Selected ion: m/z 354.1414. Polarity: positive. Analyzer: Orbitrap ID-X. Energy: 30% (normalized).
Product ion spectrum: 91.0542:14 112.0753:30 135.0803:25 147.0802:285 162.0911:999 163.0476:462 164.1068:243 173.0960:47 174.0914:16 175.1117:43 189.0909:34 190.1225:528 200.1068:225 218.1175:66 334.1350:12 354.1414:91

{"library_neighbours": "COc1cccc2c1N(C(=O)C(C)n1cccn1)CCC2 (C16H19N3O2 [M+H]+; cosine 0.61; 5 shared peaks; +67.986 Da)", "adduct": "[M+H]+", "candidate_formulas": "C9H22F3N5O4S (-1.0 ppm), C17H18F3N3O2 (-2.8 ppm), C13H14F3N9 (+4.8 ppm); 34 CHNOPSFCl formulas within 5 ppm", "formula": "C17H18F3N3O2", "fragments": "190.1225 C12H16NO+, 163.0476 C6H6F3N2+, 162.0911 C10H12NO+", "smiles": "COc1cccc2c1CN(C(=O)C(C)n1ccc(C(F)(F)F)n1)CC2"}
